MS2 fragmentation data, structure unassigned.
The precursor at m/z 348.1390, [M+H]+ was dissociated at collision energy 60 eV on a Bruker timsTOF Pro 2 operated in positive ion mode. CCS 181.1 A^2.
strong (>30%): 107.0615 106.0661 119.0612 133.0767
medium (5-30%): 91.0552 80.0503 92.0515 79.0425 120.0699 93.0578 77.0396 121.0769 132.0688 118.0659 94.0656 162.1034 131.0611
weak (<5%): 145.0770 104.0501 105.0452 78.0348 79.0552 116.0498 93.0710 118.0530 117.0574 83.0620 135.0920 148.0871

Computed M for [M+H]+: 348.1390 - 1.0073 = 347.1317
Formula: C17H21N3O3S, +3.9 ppm, RDBE 9 (one of 70 candidates at 10 ppm).
Working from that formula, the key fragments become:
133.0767 C8H9N2+, loss of C9H13NO3S
119.0612 C7H7N2+, loss of C10H15NO3S
107.0615 C6H7N2+, loss of C11H15NO3S
106.0661 C7H8N+, loss of C10H14N2O3S
91.0552 C7H7+, loss of C10H15N3O3S
Portions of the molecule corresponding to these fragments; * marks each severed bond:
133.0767 *CNCC(*)c1cccnc1
119.0612 *NCC(*)c1cccnc1
106.0661 *CC(*)c1cccnc1
91.0552 *c1ccc(C)cc1*
The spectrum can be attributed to 1-(2-methoxy-5-methylbenzenesulfonyl)-2-(pyridin-3-yl)piperazine, C17H21N3O3S, COc1ccc(C)cc1S(=O)(=O)N1CCNCC1c1cccnc1.
